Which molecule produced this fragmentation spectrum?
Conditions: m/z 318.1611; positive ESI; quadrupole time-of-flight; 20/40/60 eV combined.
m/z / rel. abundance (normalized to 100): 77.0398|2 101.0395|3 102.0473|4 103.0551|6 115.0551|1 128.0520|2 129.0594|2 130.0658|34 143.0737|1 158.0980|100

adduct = [M+H]+
precursor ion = C20H20N3O+
fragments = 158.0980 C11H12N+, 130.0658 C9H8N+, 103.0551 C8H7+, 102.0473 C8H6+, 101.0395 C8H5+
diagnostic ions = 77.0398 = phenyl
formula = C20H19N3O
groups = aniline nitrogen; benzene ring; alkyne
smiles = C#Cc1cccc(N(CC)Cc2nnc(-c3ccc(C)cc3)o2)c1
name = N-ethyl-3-ethynyl-N-{[5-(4-methylphenyl)-1,3,4-oxadiazol-2-yl]methyl}aniline
